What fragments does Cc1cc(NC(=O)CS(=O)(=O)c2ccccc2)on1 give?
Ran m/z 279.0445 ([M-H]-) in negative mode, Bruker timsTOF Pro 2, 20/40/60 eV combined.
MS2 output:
63.963 14 / 78.987 24 / 155.017 100 / 279.044 2
Ion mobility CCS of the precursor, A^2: 158.2
